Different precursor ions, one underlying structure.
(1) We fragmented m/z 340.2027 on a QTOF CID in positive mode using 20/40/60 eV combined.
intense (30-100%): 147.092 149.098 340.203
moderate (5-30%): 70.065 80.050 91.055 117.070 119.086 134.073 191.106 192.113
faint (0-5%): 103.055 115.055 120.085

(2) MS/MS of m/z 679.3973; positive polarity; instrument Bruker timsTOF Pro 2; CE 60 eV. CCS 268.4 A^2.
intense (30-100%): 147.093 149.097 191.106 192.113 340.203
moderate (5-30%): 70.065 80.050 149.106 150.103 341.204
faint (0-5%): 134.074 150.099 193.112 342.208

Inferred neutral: 339.1954 from 340.2027 as [M+H]+; 339.1950 from 679.3973 as [2M+H]+
Question: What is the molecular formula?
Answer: C20H25N3O2
Question: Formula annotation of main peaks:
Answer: from the [2M+H]+ precursor, 340.203 C20H26N3O2+; 192.113 C10H14N3O+; 149.106 C9H13N2+; 149.097 C10H13O+; 147.093 C9H11N2+
Question: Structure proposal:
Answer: C1CC(c2ccncc2)N(C(=O)NC(C)c2cc(C)ccc2OC)C1
